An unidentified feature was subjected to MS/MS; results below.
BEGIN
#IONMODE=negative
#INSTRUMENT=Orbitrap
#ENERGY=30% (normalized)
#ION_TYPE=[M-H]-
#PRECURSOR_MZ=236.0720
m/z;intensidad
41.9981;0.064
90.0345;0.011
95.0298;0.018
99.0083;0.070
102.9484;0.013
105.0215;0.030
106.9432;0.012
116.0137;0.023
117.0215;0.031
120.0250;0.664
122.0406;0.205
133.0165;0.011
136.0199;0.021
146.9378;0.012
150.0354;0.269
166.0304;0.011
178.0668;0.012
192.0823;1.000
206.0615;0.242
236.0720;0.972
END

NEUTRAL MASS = 237.0801
PRECURSOR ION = C12H11FNO3-
FRAGMENTS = 206.0615 C11H9FNO2-, 192.0823 C11H11FNO-, 122.0406 C7H5FN-, 120.0250 C7H3FN-, 99.0083 C4H3O3-
NEUTRAL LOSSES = CH2O (formaldehyde) to 206.0615, CO2 (carbon dioxide) to 192.0823
DIAGNOSTIC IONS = 41.9981 = cyanate
FORMULA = C12H12FNO3
RDBE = 7
GROUPS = carboxylic acid, lactam, benzene ring, aryl fluoride
SMILES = O=C(O)C1CC(=O)N(Cc2ccccc2F)C1
